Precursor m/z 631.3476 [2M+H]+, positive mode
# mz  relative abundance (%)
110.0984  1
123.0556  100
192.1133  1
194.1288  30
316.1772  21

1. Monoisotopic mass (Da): 315.1695
2. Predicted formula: C16H21N5O2
3. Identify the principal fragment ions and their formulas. 316.1772 C16H22N5O2+, 194.1288 C10H16N3O+, 123.0556 C6H7N2O+
4. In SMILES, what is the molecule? Cc1noc(C23CCCC2CN(C(=O)c2n[nH]c(C)c2C)C3)n1
5. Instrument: Bruker timsTOF Pro 2
6. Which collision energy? 60 eV
7. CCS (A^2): 248.0
